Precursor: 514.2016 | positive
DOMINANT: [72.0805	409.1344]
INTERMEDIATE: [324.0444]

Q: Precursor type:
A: [M+H]+
Q: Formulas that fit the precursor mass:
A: C27H27N7O2S (-0.7 ppm), C20H36ClF4NO5S (+0.9 ppm), C27H24FN7O3 (+3.6 ppm); 173 CHNOPSFCl formulas within 5 ppm
Q: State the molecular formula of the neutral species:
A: C27H27N7O2S
Q: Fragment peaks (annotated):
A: 72.0805 C4H10N+
Q: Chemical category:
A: Naphthyridines
Q: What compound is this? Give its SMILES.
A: Cc1cnc(CNC(=O)c2c(=O)c3ccc(N4CCCN(C)CC4)nc3n3c2sc2ccccc23)cn1
Q: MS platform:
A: Orbitrap ID-X
Q: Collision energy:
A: 60% (normalized)
